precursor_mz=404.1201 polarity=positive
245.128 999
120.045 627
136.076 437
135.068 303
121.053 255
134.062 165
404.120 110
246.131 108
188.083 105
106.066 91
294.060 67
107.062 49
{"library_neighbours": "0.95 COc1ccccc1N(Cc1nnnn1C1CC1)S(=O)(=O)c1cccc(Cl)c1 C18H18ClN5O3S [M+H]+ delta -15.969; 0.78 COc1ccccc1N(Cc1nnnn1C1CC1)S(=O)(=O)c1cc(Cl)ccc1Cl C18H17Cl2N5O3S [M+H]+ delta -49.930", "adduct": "[M+H]+", "candidate_formulas": "C23H15F2N3O2 (-1.0 ppm), C18H18FN5O3S (+3.4 ppm), C22H20ClF2NO2 (-5.6 ppm), C19H19FN3O4P (+7.7 ppm), C10H24Cl2N9O2P (-9.8 ppm); 162 CHNOPSFCl formulas within 10 ppm", "formula": "C18H18FN5O3S", "fragments": "294.060 C14H13FNO3S+", "smiles": "COc1ccccc1N(Cc1nnnn1C1CC1)S(=O)(=O)c1ccc(F)cc1", "name": "N-[(1-cyclopropyl-1H-1,2,3,4-tetrazol-5-yl)methyl]-4-fluoro-N-(2-methoxyphenyl)benzene-1-sulfonamide", "instrument": "Bruker timsTOF Pro 2", "collision_energy": "20/40/60 eV combined", "ccs": "185.0"}
